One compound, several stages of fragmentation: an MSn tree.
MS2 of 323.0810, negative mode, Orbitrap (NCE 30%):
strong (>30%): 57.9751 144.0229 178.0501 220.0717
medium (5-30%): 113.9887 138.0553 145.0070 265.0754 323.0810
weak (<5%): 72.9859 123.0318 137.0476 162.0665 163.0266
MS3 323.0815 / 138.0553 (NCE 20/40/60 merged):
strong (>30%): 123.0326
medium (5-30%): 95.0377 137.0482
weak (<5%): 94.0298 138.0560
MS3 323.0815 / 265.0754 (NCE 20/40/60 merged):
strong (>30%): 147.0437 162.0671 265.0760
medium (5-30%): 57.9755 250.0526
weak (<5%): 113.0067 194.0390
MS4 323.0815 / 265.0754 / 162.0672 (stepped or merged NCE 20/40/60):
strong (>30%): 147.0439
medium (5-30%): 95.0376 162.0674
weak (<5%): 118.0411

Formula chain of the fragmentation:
C13H15N4O4S-, minus C6H7N3O2S gives C7H8NO2-
C13H15N4O4S-, minus C2H2O2 gives C11H13N4O2S-
- Ion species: [M-H]-
- Determine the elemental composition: C13H16N4O4S
- SMILES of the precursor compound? COCc1nnc(NC(=O)Cn2cc(OC)c(=O)cc2C)s1
